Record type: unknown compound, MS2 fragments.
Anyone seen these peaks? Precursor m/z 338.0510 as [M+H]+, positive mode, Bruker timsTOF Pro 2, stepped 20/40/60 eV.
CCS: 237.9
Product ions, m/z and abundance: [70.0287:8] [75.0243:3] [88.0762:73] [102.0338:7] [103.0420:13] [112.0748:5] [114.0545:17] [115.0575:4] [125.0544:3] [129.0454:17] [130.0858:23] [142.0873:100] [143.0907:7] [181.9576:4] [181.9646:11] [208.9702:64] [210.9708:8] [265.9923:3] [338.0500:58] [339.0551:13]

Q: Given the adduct [M+H]+, what is the neutral mass? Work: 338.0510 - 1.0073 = 337.0437 Da.
Elemental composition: C14H16BrN3O2, +3.4 ppm, RDBE 8.
Product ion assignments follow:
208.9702 C8H6BrN2+, loss of C6H11NO2
142.0873 C7H12NO2+, loss of C7H5BrN2
130.0858 C6H12NO2+, loss of C8H5BrN2
114.0545 C5H8NO2+, loss of C9H9BrN2
88.0762 C4H10NO+, loss of C10H7BrN2O
Fragment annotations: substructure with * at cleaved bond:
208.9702 *CNc1cccc(Br)c1C#N
142.0873 *CCC(=O)N1CCOCC1
130.0858 *CC(=O)N1CCOCC1
114.0545 *C(=O)N1CCOCC1
Record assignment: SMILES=C(=O)(CCNc1cccc(Br)c1C#N)N1CCOCC1; formula=C14H16BrN3O2
